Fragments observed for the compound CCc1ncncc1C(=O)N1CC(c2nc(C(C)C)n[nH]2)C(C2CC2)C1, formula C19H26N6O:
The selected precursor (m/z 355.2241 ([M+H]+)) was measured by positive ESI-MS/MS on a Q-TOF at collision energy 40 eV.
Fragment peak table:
# High, over 30%
135.0558 [C7H7N2O+]
# Mid, 5 to 30%
221.1770 [C12H21N4+] 219.1613 [C12H19N4+] 192.1501 [C11H18N3+] 112.0874 [C5H10N3+] 107.0609 [C6H7N2+]
# Low, up to 5%
204.1503 [C12H18N3+] 190.1351 [C11H16N3+] 150.1038 [C8H12N3+] 138.1035 [C7H12N3+] 137.0714 [C7H9N2O+] 110.0968 [C7H12N+] 108.0449 [C6H6NO+] 80.0496 [C5H6N+]
